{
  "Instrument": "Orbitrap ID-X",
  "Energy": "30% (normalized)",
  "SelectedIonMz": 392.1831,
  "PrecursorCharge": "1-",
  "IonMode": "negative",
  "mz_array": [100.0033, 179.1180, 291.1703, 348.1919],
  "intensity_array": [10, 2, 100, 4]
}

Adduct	[M-H]-
Neutral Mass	393.1900
Formula	C19H27N3O6
Fragments	348.1919 C18H26N3O4-, 291.1703 C16H23N2O3-
Neutral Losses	CO2 (carbon dioxide) to 348.1919
Rdbe	8
Class	Amino acids, peptides, and analogues
Name	Daprodustat
Smiles	O=C(O)CNC(=O)C1C(=O)N(C2CCCCC2)C(=O)N(C2CCCCC2)C1=O
